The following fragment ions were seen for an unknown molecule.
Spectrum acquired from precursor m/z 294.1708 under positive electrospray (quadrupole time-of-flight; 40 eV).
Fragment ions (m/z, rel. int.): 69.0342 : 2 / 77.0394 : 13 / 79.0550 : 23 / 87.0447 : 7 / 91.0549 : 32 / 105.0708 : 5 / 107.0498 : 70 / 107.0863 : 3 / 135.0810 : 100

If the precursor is [M+H]+, then M = 294.1708 - 1.0073 = 293.1635 Da.
Neutral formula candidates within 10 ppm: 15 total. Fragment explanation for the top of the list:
C16H23NO4 +2.8 ppm, 100%
C14H20FN5O -5.7 ppm, 97%
C16H24ClN3 -8.0 ppm, 96%
Coverage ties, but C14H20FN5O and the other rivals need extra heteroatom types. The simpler C16H23NO4 is right (+2.8 ppm; RDBE 6).
Proposed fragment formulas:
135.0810 C9H11O+, loss of C7H13NO3
107.0498 C7H7O+, loss of C9H17NO3
105.0708 C8H9+, loss of C8H15NO4
91.0549 C7H7+, loss of C9H17NO4; benzyl/tropylium
87.0447 C4H7O2+, loss of C12H17NO2
79.0550 C6H7+, loss of C10H17NO4
77.0394 C6H5+, loss of C10H19NO4; phenyl
Parts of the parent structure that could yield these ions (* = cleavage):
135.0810 *Cc1cccc(OCC)c1
91.0549 *Cc1cccc(*)c1
87.0447 *OC1(*)CCOC1
79.0550 *c1cccc(*)c1
Output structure CCOc1cccc(CNC(=O)C2(OCC)CCOC2)c1, formula C16H23NO4.
